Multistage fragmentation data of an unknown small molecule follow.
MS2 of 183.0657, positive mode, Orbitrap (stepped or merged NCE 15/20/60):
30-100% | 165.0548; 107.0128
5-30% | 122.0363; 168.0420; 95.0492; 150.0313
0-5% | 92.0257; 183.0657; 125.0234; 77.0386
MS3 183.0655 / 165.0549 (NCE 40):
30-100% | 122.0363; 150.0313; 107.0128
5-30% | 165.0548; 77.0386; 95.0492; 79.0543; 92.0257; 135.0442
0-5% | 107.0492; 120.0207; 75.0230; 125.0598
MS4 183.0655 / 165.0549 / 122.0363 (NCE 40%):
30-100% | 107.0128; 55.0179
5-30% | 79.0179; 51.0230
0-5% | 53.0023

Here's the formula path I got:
C9H11O4+, minus H2O gives C9H9O3+, minus C2H3O gives C7H6O2+
How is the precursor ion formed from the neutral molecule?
[M+H]+
Formula:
C9H10O4
Assign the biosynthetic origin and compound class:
Shikimates and Phenylpropanoids > Phenolic acids (C6-C1)
Predicted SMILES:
COc1cccc(OC)c1C(=O)O
So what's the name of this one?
2,6-DIMETHOXYBENZOIC ACID
